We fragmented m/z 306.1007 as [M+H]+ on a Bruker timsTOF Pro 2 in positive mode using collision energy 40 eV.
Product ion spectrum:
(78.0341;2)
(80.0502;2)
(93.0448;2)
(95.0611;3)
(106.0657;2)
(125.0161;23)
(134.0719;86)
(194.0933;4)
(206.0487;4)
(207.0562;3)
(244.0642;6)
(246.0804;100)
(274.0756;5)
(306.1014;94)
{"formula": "C15H16ClN3O2", "groups": "ester; methoxy; benzene ring; aryl chloride", "smiles": "COC(=O)C1CCn2c(Cc3ccc(Cl)cc3)nnc2C1", "name": "methyl 3-[(4-chlorophenyl)methyl]-5H,6H,7H,8H-[1,2,4]triazolo[4,3-a]pyridine-7-carboxylate"}
